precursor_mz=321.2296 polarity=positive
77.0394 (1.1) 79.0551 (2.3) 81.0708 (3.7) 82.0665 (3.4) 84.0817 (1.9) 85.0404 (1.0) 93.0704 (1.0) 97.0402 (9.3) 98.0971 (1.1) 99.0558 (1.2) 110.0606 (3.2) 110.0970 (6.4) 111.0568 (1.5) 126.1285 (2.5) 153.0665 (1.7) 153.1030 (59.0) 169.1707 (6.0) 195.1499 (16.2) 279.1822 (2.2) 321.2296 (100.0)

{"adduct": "[M+H]+", "candidate_formulas": "C14H29FN4O3 (-0.1 ppm), C17H28N4O2 (+3.4 ppm), C12H29ClN8 (+6.1 ppm), C16H32O6 (+7.6 ppm), C22H28N2 (-9.1 ppm); 12 CHNOPSFCl formulas within 10 ppm", "formula": "C17H28N4O2", "precursor_ion": "C17H29N4O2+", "groups": "tertiary amine, urea, pyrrolidine", "smiles": "CCc1cc(CNC(=O)N2CCC3CCC(C2)N3C(C)C)on1", "instrument": "Bruker timsTOF Pro 2", "collision_energy": "20/40/60 eV combined"}
